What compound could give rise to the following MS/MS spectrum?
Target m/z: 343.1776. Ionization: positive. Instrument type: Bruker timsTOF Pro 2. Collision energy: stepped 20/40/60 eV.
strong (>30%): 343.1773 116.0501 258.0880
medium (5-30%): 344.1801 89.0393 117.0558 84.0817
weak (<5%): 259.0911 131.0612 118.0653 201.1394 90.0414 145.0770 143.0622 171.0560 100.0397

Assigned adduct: [M+H]+. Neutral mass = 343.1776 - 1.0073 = 342.1703 Da.
The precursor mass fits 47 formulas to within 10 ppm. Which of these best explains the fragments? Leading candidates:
C16H27N2O4P -1.5 ppm, 87%
C18H22N4O3 +3.3 ppm, 88%
C16H24F2N4S +3.9 ppm, 85%
C12H23N8O2P +6.3 ppm, 87%
C11H19FN10O2 +7.8 ppm, 87%
Since C18H22N4O3 explains more fragment intensity than any rival, it was chosen (+3.3 ppm, RDBE 10).
Which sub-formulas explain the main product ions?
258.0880 C13H12N3O3+, loss of piperidine (C5H11N)
131.0612 C8H7N2+, loss of C10H16N2O3
116.0501 C8H6N+, loss of C10H17N3O3
89.0393 C7H5+, loss of C11H18N4O3
84.0817 C5H10N+, loss of C13H13N3O3; tetrahydropyridinium (piperidine type)
What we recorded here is 3-[(3-{3-[(piperidin-1-yl)methyl]phenyl}-1,2,4-oxadiazol-5-yl)methyl]-1,3-oxazolidin-2-one, with formula C18H22N4O3 and SMILES O=C1OCCN1Cc1nc(-c2cccc(CN3CCCCC3)c2)no1.
